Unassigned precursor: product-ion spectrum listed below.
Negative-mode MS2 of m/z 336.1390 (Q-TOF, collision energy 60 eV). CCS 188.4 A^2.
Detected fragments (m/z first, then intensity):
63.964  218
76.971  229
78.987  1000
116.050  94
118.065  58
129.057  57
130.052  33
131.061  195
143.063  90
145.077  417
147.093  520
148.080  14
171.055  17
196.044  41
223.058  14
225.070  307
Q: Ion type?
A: [M-H]-
Q: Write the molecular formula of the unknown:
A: C16H23N3O3S
Q: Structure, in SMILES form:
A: CS(=O)(=O)Nc1cccc2c1CCN(C(=O)NCC1CCC1)C2
